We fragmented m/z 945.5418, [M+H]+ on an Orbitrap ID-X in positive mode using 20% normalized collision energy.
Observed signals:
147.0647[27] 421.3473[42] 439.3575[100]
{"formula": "C48H80O18", "precursor_ion": "C48H81O18+", "fragments": "439.3575 C30H47O2+, 421.3473 C30H45O+, 147.0647 C6H11O4+", "rdbe": "9", "smiles": "CC1OC(OC2C(COC3OC(CO)C(O)C(O)C3O)OC(OC3CCC4(C)C(CCC5(C)C4CC=C4C6CC(C)(C)CCC6(CO)C(O)CC45C)C3(C)CO)C(O)C2O)C(O)C(O)C1O", "name": "Nepasaikosaponin k"}
